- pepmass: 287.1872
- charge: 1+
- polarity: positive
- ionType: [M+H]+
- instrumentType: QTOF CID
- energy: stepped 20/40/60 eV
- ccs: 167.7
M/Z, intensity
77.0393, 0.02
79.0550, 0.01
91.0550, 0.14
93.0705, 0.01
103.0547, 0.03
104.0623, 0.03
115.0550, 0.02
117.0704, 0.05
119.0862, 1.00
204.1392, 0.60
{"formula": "C16H22N4O", "smiles": "Cc1cccc(CN2CCOCC2c2ncnn2C)c1C", "name": "4-[(2,3-dimethylphenyl)methyl]-3-(1-methyl-1H-1,2,4-triazol-5-yl)morpholine"}
